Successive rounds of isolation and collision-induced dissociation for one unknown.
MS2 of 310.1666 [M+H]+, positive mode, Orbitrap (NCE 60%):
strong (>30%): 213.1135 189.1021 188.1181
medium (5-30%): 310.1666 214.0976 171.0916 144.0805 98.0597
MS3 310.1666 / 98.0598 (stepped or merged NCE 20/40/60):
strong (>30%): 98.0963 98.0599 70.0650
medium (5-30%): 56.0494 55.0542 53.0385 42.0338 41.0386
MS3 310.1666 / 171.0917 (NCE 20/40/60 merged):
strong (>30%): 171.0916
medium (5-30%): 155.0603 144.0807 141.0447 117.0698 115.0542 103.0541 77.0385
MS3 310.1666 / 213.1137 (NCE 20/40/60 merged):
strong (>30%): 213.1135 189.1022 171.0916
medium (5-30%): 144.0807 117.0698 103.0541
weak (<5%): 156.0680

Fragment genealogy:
C17H20N5O+, minus C6H9N3O gives C11H11N2+
What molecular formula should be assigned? C17H19N5O. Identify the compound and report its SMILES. Cc1cc(C)c2nc(Nc3nc(=O)c(C)c(C)[nH]3)nc(C)c2c1.
